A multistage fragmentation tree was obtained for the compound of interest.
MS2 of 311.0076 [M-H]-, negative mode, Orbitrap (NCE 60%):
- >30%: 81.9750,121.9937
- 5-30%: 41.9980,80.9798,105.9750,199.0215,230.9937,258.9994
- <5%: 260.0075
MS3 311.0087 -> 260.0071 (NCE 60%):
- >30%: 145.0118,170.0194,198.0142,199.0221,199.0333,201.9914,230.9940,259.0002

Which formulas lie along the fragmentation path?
C13H12ClN2OS2- -(CH4Cl)-> C12H8N2OS2-
Formula: C13H13ClN2OS2. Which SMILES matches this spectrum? CCc1c(C(=O)NN=Cc2ccc(Cl)s2)csc1C.
